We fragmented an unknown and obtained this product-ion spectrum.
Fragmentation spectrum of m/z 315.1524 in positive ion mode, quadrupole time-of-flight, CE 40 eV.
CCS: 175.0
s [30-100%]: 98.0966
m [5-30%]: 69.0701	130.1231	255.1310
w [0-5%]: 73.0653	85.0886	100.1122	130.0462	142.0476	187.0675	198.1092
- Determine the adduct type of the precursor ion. [M+H]+
- Neutral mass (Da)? 314.1442
- Which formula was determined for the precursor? C15H21F2N2O3+
- What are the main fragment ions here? 130.1231 C7H16NO+; 98.0966 C6H12N+; 69.0701 C5H9+
- Formula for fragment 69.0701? C5H9+
- Lost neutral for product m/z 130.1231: C8H5F2NO2
- Assigned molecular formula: C15H20F2N2O3
- Canonical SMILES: COC(=O)C(NCC(=O)Nc1cc(F)ccc1F)C(C)(C)C
